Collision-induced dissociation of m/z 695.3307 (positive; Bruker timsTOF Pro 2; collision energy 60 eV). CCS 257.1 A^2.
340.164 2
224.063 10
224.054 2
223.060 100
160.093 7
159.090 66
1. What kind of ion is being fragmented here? [2M+Na]+
2. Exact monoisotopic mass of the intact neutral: 336.1699
3. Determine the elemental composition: C18H20N6O
4. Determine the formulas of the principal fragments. 223.060 C10H8N4NaO+; 159.090 C8H12N2Na+
5. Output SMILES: CC(c1ccccn1)N(C)C(=O)Nc1ccn(Cc2ccccn2)n1
